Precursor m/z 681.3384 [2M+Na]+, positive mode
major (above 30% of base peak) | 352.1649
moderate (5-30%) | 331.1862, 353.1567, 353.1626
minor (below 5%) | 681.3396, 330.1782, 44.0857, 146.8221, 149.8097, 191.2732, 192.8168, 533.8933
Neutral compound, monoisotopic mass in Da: 329.1739. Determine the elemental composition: C18H23N3O3. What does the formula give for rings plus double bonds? 9. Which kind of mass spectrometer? Bruker timsTOF Pro 2. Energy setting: 20 eV. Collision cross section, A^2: 242.9.
